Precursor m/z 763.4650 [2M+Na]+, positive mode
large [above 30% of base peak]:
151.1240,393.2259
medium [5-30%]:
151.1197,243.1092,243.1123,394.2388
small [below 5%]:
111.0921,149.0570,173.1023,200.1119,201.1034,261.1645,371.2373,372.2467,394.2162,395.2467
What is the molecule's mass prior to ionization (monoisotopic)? 370.2369
Formula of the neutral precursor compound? C21H30N4O2
Which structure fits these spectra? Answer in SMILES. CCC(NC(=O)N1CCC(c2ccc(OC)cc2)C1)c1c(C)nn(C)c1C
Identified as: 3-(4-methoxyphenyl)-N-[1-(1,3,5-trimethyl-1H-pyrazol-4-yl)propyl]pyrrolidine-1-carboxamide
MS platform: Bruker timsTOF Pro 2
Which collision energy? 60 eV
CCS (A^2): 276.8
